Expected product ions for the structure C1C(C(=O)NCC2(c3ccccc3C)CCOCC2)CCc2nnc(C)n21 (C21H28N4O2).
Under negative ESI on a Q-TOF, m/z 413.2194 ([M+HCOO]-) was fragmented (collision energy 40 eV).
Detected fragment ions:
108.057|6% / 136.087|15% / 145.102|12% / 175.113|7% / 179.093|3% / 191.094|4% / 193.109|8% / 337.204|7% / 367.215|100%
